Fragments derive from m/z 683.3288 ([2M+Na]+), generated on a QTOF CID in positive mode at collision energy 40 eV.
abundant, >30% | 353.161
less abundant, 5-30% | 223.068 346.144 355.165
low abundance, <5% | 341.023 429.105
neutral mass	330.1692
formula	C17H22N4O3
precursor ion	C34H44N8NaO6+
rdbe	9
